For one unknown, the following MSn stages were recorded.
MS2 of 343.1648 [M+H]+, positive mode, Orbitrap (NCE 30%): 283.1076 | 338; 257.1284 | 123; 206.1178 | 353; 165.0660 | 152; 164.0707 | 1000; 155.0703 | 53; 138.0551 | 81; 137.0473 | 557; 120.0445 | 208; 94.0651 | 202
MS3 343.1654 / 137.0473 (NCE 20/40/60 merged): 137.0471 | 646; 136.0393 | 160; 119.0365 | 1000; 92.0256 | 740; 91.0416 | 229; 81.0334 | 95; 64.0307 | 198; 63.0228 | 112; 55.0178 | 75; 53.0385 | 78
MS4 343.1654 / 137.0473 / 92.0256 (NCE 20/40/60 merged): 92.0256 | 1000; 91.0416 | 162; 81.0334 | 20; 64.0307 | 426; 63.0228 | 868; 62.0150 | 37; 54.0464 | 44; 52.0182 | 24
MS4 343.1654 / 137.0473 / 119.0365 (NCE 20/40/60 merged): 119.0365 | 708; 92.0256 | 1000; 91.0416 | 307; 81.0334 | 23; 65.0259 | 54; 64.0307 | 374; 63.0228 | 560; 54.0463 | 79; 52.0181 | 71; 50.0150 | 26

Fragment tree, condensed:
C19H23N2O4+, minus C12H16NO2 gives C7H7NO2+, minus CH3NO gives C6H4O+
C19H23N2O4+, minus C12H16NO2 gives C7H7NO2+, minus H2O gives C7H5NO+
{"formula": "C19H22N2O4", "smiles": "CCOc1cc(C=NNc2ccccc2C(=O)O)ccc1OC(C)C", "name": "2-((2E)-2-((3-ethoxy-4-propan-2-yloxyphenyl)methylidene)hydrazinyl)benzoic acid"}
